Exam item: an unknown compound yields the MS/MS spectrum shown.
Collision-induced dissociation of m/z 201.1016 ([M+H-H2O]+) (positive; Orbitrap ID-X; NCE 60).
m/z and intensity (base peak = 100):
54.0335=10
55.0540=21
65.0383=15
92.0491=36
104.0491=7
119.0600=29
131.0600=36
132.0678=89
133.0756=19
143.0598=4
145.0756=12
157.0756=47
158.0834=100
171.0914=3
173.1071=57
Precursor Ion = C12H13N2O+
Formula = C12H14N2O2
Rdbe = 7
Smiles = CC(C)(Cc1nc2ccccc2[nH]1)C(=O)O
Name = 3-(1H-1,3-benzodiazol-2-yl)-2,2-dimethylpropanoic acid
